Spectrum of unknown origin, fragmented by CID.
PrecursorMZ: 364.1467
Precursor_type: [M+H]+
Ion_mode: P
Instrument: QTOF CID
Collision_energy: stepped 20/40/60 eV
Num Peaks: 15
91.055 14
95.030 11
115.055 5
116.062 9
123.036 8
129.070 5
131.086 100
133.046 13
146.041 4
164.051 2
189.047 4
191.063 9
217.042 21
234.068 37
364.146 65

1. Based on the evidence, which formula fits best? C21H18FN3O2
2. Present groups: amide, benzene ring, aryl fluoride
3. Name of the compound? 1-(4-fluorophenyl)-N-(5-methyl-2,3-dihydro-1H-inden-1-yl)-6-oxo-1,6-dihydropyridazine-3-carboxamide
4. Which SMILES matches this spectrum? Cc1ccc2c(c1)CCC2NC(=O)c1ccc(=O)n(-c2ccc(F)cc2)n1
